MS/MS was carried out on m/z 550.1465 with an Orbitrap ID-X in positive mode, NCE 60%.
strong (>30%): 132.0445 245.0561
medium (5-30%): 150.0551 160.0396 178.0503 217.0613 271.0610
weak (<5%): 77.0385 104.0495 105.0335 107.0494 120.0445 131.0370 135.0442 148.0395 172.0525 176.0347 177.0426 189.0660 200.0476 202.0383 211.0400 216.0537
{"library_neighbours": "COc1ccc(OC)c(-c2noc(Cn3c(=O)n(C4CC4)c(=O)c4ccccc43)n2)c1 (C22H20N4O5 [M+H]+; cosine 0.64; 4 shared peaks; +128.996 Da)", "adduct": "[M+NH4]+", "formula": "C27H20N2O10", "groups": "ester; lactam; imide; aldehyde; phenol; methoxy; benzene ring", "smiles": "COc1ccc(C(=O)OC2C=COC=C3C=C4C(=O)N(C)C(=O)C(=O)N4C32)cc1Oc1cc(C=O)ccc1O", "name": "Dethiosecoemestrin", "reported_from": "Aspergillus striatus, Aspergillus foveolatus"}
